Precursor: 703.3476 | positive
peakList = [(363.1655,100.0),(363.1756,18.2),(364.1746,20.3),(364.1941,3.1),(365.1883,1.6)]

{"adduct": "[2M+Na]+", "neutral_mass": "340.1787", "formula": "C20H24N2O3", "instrument": "Bruker timsTOF Pro 2", "collision_energy": "60 eV", "ccs": "273.2"}
